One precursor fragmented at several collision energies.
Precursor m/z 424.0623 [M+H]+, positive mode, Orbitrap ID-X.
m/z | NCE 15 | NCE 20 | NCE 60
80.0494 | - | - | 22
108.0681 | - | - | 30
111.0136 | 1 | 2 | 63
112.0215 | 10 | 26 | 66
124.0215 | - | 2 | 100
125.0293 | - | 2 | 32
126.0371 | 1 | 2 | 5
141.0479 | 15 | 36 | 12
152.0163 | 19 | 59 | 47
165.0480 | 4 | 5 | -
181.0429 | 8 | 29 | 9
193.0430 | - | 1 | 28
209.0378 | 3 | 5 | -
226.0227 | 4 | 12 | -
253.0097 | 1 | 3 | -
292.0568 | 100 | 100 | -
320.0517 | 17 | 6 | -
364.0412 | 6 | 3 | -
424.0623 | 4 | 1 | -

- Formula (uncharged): C17H17N3O6S2
- Elucidated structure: CC(=O)OCC1=C(C(=O)O)N2C(=O)C(NC(=O)CSc3ccncc3)C2SC1
- Name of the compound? cephapirin
